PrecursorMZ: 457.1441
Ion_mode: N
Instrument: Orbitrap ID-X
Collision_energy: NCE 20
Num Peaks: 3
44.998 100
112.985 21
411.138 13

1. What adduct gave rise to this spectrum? [M+HCOO]-
2. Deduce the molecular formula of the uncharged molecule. C22H24N2O4S
3. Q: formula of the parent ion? C23H25N2O6S-
4. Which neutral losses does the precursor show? CH2O2 (formic acid from the adduct) to 411.138
5. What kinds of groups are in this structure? amide, aniline nitrogen, sulfonamide, benzene ring, furan
6. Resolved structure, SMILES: Cc1ccc(N(Cc2ccc(C(=O)NCc3ccco3)cc2)S(C)(=O)=O)cc1C
